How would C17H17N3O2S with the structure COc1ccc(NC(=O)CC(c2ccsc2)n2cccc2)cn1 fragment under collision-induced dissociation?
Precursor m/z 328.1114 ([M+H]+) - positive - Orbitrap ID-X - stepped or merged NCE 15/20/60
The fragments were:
# large, > 30 %
111.0260 [C6H7S+], 151.0499 [C7H7N2O2+], 219.0587 [C11H11N2OS+], 261.0693 [C13H13N2O2S+], 328.1112 [C17H18N3O2S+]
# medium, 5–30 %
123.0550 [C6H7N2O+], 136.0265 [C6H4N2O2+], 177.0657 [C9H9N2O2+]
